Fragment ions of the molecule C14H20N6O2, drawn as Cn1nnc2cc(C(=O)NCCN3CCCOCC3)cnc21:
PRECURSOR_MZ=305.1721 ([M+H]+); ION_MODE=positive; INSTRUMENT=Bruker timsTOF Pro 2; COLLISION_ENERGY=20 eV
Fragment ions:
strong (>30%): 176.082 204.089 305.173
medium (5-30%): 102.092 133.040
